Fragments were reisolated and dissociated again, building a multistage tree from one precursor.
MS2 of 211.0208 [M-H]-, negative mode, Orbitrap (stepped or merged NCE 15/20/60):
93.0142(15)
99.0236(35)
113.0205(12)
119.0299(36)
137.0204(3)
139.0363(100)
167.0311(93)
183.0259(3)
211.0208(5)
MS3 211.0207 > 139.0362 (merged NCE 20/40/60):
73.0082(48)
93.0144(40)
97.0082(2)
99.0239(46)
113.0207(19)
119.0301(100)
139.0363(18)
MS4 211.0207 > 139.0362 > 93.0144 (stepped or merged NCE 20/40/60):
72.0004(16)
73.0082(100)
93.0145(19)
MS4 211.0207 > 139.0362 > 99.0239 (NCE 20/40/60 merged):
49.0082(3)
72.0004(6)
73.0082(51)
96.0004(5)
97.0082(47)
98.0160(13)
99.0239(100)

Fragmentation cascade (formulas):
C10H5F2O3- -(C2O3)-> C8H5F2- -(C2H3F)-> C6H2F-
C10H5F2O3- -(C2O3)-> C8H5F2- -(F2H2)-> C8H3-
MolecularFormula:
C10H6F2O3
Translate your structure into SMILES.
Cc1c(C(=O)O)oc2c(F)cc(F)cc12
